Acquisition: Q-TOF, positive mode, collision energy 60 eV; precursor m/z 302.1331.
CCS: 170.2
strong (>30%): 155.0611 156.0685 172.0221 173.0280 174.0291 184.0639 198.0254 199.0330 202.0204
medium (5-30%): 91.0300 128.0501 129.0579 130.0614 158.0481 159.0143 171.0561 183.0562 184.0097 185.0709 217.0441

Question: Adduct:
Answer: [M+H]+
Question: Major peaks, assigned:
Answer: 202.0204 C10H6N2OS+, 199.0330 C11H7N2S+, 198.0254 C11H6N2S+, 173.0280 C10H7NS+, 172.0221 C10H6NS+
Question: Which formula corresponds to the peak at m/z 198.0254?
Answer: C11H6N2S+
Question: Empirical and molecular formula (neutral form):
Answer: C16H19N3OS
Question: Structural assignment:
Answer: CCN(C(=O)Nc1cccnc1-c1ccc(C)s1)C1CC1
Question: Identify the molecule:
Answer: 3-cyclopropyl-3-ethyl-1-[2-(5-methylthiophen-2-yl)pyridin-3-yl]urea
